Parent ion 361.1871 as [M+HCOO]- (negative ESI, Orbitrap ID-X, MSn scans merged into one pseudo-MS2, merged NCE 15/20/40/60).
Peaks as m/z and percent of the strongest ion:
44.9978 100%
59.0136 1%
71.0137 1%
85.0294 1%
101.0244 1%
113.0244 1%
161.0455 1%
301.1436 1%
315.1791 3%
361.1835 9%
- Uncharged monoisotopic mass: 316.1886
- Formula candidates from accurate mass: C16H28O6 (+1.0 ppm), C10H21FN10O (+1.6 ppm), C8H26FN8O2P (-3.6 ppm), C9H26ClFN8O (-4.2 ppm); 10 CHNOPSFCl formulas within 5 ppm
- Assigned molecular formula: C16H28O6
- Connectivity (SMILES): CC(C)=CC1C(COC2OC(CO)C(O)C(O)C2O)C1(C)C
